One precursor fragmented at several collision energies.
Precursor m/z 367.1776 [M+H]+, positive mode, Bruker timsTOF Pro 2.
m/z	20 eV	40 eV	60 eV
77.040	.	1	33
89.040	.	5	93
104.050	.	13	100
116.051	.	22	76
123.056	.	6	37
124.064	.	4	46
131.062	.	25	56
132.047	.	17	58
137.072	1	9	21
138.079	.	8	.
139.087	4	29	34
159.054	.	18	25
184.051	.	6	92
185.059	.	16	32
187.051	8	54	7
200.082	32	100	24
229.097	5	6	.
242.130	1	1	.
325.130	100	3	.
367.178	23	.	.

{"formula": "C20H22N4O3", "smiles": "CCCc1noc2nc(C3CC3)cc(C(=O)N(C)c3ncccc3OC)c12", "name": "6-cyclopropyl-N-(3-methoxypyridin-2-yl)-N-methyl-3-propyl-[1,2]oxazolo[5,4-b]pyridine-4-carboxamide"}
